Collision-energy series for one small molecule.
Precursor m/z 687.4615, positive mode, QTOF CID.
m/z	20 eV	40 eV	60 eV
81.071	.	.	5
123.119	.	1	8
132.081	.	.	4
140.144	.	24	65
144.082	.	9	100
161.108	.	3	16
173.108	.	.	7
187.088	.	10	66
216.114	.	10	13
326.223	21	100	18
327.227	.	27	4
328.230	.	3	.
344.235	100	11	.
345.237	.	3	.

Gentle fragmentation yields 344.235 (C20H30N3O2+) as the main ion, while stronger fragmentation makes 144.082 (C10H10N+) the main ion.
ADDUCT	[2M+H]+
FRAGMENTS	344.235 C20H30N3O2+, 326.223 C20H28N3O+, 216.114 C12H14N3O+, 187.088 C11H11N2O+, 161.108 C10H13N2+, 144.082 C10H10N+, 140.144 C9H18N+
FORMULA	C20H29N3O2
SMILES	CC(O)(CNC(=O)NCCc1c[nH]c2ccccc12)C1CCCCC1
